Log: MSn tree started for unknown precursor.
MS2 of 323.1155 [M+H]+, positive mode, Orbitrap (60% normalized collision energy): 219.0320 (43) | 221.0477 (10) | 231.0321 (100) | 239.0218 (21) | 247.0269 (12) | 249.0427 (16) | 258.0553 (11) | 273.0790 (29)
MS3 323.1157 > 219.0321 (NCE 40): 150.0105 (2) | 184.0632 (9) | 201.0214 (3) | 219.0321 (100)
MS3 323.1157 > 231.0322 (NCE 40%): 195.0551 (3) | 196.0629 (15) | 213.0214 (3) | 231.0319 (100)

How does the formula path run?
C16H20ClN2O3+ -(C5H12O2)-> C11H8ClN2O+
C16H20ClN2O3+ -(C4H12O2)-> C12H8ClN2O+
Formula: C16H19ClN2O3
Smiles: c12cccc(Cl)c1[nH]c(=O)c(C(=O)OC)c2NCCC(C)C
Name: METHYL 8-CHLORO-4-[(3-METHYLBUTYL)AMINO]-2-OXO-1,2-DIHYDROQUINOLINE-3-CARBOXYLATE
